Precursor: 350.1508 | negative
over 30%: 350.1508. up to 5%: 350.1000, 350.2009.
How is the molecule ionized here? [M-H]-. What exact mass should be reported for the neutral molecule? 351.1583. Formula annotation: C20H21N3O3. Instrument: Orbitrap ID-X. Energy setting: NCE 20.
